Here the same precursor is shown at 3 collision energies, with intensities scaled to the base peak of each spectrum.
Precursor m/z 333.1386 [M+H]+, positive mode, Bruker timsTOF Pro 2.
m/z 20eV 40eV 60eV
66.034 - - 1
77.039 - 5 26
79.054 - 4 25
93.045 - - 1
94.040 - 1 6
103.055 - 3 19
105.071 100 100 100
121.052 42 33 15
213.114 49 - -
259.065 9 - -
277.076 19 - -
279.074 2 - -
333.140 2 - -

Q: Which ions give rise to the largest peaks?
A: 277.076 C12H13N4O2S+, 105.071 C8H9+, 103.055 C8H7+, 79.054 C6H7+, 77.039 C6H5+
Q: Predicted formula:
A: C16H20N4O2S
Q: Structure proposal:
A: Cc1cccc(CS(=O)(=O)Nc2nn(C(C)(C)C)cc2C#N)c1
